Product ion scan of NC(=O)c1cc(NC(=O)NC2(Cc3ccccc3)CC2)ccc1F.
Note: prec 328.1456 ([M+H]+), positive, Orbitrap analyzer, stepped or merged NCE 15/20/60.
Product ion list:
70.065 3 C4H8N+
91.054 32 C7H7+
106.065 8
119.073 6 C8H9N+
129.070 3 C10H9+
131.086 10 C10H11+
148.112 100 C10H14N+
